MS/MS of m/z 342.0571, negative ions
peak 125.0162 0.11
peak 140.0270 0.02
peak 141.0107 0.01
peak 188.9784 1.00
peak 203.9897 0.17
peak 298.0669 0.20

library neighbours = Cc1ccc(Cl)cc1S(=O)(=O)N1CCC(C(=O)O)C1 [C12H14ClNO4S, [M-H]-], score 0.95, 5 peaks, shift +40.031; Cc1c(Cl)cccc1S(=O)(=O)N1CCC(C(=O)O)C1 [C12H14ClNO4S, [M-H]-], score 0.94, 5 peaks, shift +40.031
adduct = [M-H]-
candidate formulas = C15H18ClNO4S (-0.4 ppm), C15H15ClFNO5 (+6.1 ppm), C11H13F4N3O3S (+8.7 ppm); 100 CHNOPSFCl formulas within 10 ppm
formula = C15H18ClNO4S
groups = carboxylic acid; sulfonamide; benzene ring; pyrrolidine; aryl chloride
smiles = Cc1cc(S(=O)(=O)N2CC(C(=O)O)C(C3CC3)C2)ccc1Cl
instrument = Bruker timsTOF Pro 2
collision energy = 40 eV
ccs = 175.4
